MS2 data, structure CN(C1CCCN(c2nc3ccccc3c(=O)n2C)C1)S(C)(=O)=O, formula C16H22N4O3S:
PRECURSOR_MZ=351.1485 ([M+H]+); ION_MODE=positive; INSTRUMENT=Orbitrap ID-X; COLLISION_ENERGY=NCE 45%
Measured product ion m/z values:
s over 30%: 242.1280	214.0969	188.0812
m 5 to 30%: 159.0547	97.0882	82.0649	79.0208
